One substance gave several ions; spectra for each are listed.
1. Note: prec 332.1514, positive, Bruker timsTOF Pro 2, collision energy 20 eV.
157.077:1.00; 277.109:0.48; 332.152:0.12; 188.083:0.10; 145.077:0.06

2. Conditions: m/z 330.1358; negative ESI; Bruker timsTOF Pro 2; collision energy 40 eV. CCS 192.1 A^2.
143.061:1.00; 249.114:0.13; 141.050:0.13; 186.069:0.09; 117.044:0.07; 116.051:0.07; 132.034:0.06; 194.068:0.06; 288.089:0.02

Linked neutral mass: 331.1441 from 332.1514 as [M+H]+; 331.1431 from 330.1358 as [M-H]-
{"formula": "C19H17N5O", "fragments": "from the [M+H]+ precursor, 277.109 C16H13N4O+, 188.083 C10H10N3O+, 157.077 C10H9N2+, 145.077 C9H9N2+", "smiles": "C#CCNC(=O)c1ccc(NCc2ccc(-n3cccn3)cc2)nc1"}
